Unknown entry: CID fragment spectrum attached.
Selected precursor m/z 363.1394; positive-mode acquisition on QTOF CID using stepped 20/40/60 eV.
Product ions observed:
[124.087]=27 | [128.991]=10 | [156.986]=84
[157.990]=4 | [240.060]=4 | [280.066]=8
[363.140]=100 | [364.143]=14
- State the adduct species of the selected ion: [M+H]+
- Composition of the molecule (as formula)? C18H20ClFN4O
- Which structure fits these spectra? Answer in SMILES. C1(c2nnc3n2CCCC3)CCCCN1C(=O)c1ccc(F)cc1Cl
